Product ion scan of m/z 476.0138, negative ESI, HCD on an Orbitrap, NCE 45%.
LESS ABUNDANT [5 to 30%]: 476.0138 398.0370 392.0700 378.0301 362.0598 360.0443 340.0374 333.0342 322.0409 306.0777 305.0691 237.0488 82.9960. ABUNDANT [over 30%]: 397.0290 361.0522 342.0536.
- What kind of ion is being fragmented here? [M-H]-
- m/z 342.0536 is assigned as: C19H9ClN5-
- What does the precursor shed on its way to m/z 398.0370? CH2O2S
- Which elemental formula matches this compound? C20H14Cl2FN5O2S
- Functional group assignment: aniline nitrogen; sulfonamide; benzene ring; pyridine; pyrimidine; aryl fluoride; aryl chloride
- Predicted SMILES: CS(=O)(=O)Nc1cc(-c2ccc3ncnc(Nc4ccc(F)c(Cl)c4)c3c2)cnc1Cl
